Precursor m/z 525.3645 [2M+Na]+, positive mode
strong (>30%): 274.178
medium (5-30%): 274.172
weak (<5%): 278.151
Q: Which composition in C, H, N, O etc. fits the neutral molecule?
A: C15H25NO2
Q: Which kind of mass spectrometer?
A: Bruker timsTOF Pro 2
Q: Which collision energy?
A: 40 eV
Q: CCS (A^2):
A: 239.2
